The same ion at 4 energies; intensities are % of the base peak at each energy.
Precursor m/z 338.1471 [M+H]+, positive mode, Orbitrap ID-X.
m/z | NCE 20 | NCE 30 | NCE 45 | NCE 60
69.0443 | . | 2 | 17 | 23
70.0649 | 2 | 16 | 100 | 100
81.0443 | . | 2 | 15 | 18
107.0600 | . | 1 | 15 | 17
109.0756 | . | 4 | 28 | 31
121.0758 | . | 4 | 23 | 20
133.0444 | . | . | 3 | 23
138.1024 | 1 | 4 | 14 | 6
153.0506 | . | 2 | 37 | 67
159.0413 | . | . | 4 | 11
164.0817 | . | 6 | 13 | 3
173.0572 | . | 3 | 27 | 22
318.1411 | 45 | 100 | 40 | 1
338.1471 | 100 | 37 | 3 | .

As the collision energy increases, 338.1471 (C17H19F3N3O+) gives way to 70.0649 (C4H8N+) as the dominant ion.
FRAGMENTS: 318.1411 C17H18F2N3O+, 173.0572 C9H8F3+, 164.0817 C8H10N3O+, 159.0413 C8H6F3+, 153.0506 C9H7F2+, 138.1024 C7H12N3+, 133.0444 C9H6F+, 121.0758 C7H9N2+
FORMULA: C17H18F3N3O
SMILES: O=C(CCc1ccc(C(F)(F)F)cc1)N1CC(Cn2ccnc2)C1
